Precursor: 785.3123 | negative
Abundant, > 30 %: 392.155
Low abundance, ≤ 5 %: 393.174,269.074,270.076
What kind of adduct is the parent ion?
[2M-H]-
Top-ranked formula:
C21H20FN5O2
Instrument:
Bruker timsTOF Pro 2
CE:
20 eV
CCS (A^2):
264.8
